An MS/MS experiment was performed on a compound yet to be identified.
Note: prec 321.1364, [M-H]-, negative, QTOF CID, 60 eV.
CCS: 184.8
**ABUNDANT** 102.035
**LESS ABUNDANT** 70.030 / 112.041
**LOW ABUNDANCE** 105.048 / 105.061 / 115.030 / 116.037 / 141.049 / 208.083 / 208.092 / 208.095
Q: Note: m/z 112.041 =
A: C5H6NO2-
Q: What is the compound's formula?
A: C18H18N4O2
Q: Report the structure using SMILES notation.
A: NC(=O)CCCC(=O)Nc1ccc(-n2ncc3ccccc32)cc1
